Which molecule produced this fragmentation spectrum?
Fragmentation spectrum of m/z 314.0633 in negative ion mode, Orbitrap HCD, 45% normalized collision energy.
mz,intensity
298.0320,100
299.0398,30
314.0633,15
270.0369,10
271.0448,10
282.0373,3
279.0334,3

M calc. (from [M-H]-): 314.0633 + 1.0073 = 315.0706 Da
Formula: C17H11F2NO3, -0.4 ppm, RDBE 12 (one of 31 candidates at 5 ppm).
So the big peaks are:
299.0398 C16H7F2NO3-, loss of a methyl radical (CH3)
298.0320 C16H6F2NO3-, loss of CH4
282.0373 C16H6F2NO2-, loss of methanol (CH4O)
279.0334 C16H6FNO3-, loss of CH4F
271.0448 C15H7F2NO2-, loss of C2H3O
270.0369 C15H6F2NO2-, loss of C2H4O
Parts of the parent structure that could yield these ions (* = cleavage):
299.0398 *Oc1ccc(C(=O)c2c[nH]c3cc(F)c(F)cc3c2=O)cc1
298.0320 *Oc1ccc(C(=O)c2c[nH]c3cc(F)c(F)cc3c2=O)cc1
282.0373 *c1ccc(C(=O)c2c[nH]c3cc(F)c(F)cc3c2=O)cc1
Confirmed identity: 6,7-difluoro-3-(4-methoxybenzoyl)-1,4-dihydroquinolin-4-one, C17H11F2NO3, COc1ccc(C(=O)c2c[nH]c3cc(F)c(F)cc3c2=O)cc1
